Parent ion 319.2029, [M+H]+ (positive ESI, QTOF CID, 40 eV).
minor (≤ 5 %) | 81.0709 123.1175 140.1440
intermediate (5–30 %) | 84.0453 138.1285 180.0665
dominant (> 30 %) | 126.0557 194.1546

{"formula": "C18H26N2O3", "smiles": "CC1(C)CN(C(=O)CCn2c(C)cc(O)cc2=O)C2CCCC21"}
